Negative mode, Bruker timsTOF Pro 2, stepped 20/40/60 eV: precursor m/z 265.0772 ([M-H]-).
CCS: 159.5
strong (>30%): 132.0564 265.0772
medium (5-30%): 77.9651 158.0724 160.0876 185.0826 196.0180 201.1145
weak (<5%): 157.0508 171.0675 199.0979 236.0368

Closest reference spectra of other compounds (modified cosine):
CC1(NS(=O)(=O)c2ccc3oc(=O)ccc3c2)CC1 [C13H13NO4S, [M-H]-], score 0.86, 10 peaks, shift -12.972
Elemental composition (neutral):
C11H14N4O2S
Assign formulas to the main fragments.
196.0180 C7H6N3O2S-, 132.0564 C7H6N3-, 77.9651 NO2S-
Assign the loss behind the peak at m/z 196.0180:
C4H7N
Predicted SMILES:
Cn1ncc2cc(S(=O)(=O)NC3(C)CC3)cnc21
